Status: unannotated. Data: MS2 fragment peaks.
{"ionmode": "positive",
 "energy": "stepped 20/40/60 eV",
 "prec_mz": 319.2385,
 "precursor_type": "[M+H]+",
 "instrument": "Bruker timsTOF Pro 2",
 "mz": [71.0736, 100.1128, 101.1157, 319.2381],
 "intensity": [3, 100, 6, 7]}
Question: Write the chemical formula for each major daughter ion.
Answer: 100.1128 C6H14N+, 71.0736 C4H9N+
Question: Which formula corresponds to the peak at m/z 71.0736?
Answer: C4H9N+
Question: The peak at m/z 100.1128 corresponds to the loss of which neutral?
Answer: C13H17NO2
Question: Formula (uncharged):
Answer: C19H30N2O2
Question: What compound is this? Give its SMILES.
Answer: O=C(C(CCC)N(C)C)N1CCC(c2ccccc2CO)CC1
